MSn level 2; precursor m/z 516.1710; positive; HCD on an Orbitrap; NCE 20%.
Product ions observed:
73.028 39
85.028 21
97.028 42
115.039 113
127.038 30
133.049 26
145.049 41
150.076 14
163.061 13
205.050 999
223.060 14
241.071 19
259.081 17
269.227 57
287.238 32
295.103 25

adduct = [M+NH4]+
formula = C22H26O13
class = Organooxygen compounds / Carbohydrates and carbohydrate conjugates
smiles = O=C(O)c1cc(OC2OC(COC3OCC(O)C(O)C3O)C(O)C(O)C2O)c2ccccc2c1O
